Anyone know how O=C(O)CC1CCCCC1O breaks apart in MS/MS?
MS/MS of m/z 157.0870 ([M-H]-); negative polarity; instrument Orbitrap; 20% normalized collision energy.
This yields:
| 111.081 | 55 | C7H11O-
| 113.097 | 6 | C7H13O-
| 139.076 | 4 | C8H11O2-
| 157.087 | 100 | C8H13O3-
